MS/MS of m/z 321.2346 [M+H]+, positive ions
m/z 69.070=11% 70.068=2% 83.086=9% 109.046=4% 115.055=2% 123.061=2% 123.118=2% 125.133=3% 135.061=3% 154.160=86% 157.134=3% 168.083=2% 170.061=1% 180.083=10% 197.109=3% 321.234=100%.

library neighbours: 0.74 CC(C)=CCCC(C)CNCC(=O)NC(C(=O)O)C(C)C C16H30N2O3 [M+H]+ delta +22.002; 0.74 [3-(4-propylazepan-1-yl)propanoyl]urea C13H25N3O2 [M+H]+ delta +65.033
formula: C19H29FN2O
groups: amide; secondary amine; benzene ring; aryl fluoride
smiles: CC(C)C1CCC(NCC(Cc2ccc(F)cc2)C(N)=O)CC1
instrument: Bruker timsTOF Pro 2
collision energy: stepped 20/40/60 eV
ccs: 175.3
